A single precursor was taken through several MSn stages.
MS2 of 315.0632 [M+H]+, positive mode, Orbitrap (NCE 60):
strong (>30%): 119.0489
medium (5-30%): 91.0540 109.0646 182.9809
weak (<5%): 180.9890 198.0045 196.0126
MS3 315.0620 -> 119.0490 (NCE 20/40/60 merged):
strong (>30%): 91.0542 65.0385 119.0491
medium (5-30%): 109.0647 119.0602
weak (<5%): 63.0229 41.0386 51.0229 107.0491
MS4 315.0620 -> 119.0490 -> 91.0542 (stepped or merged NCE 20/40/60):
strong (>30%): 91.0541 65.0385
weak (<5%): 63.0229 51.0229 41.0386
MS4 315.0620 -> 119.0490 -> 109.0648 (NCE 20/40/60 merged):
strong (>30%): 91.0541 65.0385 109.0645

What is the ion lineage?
C16H15N2OS2+ -(C8H8N2S2)-> C8H7O+ -(CO)-> C7H7+
- Neutral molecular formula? C16H14N2OS2
- Proposed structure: Cc1ccccc1C(=O)Nc1ccc2nc(SC)sc2c1
